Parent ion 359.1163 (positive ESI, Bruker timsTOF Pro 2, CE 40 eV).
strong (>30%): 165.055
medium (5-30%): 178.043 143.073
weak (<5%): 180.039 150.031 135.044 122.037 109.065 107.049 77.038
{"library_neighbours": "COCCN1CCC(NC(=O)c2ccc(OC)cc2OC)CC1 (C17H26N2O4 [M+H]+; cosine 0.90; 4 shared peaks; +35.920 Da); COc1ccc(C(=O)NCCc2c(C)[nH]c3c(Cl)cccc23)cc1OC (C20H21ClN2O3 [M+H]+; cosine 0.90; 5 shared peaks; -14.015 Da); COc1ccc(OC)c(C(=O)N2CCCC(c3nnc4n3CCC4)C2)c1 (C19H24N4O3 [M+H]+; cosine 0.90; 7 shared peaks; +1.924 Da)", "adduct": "[M+H]+", "neutral_mass": "358.1084", "formula": "C19H19ClN2O3", "fragments": "178.043 C10H9ClN+, 165.055 C9H9O3+, 143.073 C10H9N+", "smiles": "COc1ccc(C(=O)NCCc2c[nH]c3c(Cl)cccc23)c(OC)c1"}
